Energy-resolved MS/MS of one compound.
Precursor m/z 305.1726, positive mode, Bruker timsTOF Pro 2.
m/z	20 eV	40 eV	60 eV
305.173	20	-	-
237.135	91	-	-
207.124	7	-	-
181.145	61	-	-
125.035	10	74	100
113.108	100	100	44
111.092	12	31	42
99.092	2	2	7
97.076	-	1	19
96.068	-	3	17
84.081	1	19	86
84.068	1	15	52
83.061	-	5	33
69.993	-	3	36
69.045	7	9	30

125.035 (C5H5N2O2+) becomes the base peak at high energy, while 113.108 (C6H13N2+) holds that role at low energy.
1. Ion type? [M+H]+
2. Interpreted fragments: 237.135 C11H17N4O2+; 181.145 C9H17N4+; 125.035 C5H5N2O2+; 113.108 C6H13N2+; 111.092 C6H11N2+; 97.076 C5H9N2+; 96.068 C5H8N2+; 84.081 C5H10N+
3. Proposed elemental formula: C14H20N6O2
4. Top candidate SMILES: CCN1CCN(C(=O)Nc2cc(C)on2)CC1c1ncc[nH]1
5. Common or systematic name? 4-ethyl-3-(1H-imidazol-2-yl)-N-(5-methyl-1,2-oxazol-3-yl)piperazine-1-carboxamide
